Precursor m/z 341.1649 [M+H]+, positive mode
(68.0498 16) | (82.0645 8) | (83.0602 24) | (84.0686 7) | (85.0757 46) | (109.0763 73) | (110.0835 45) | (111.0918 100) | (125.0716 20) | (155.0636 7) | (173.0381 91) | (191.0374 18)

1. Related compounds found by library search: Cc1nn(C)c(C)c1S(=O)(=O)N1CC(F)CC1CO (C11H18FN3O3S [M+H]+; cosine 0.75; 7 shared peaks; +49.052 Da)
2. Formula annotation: C15H24N4O3S
3. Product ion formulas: 173.0381 C6H9N2O2S+; 111.0918 C6H11N2+; 110.0835 C6H10N2+; 109.0763 C6H9N2+; 85.0757 C4H9N2+
4. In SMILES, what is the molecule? Cc1nn(C)c(C)c1S(=O)(=O)N1CCN(C(=O)C2CCC2)CC1
5. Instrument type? Bruker timsTOF Pro 2
6. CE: 60 eV
7. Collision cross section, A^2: 177.5
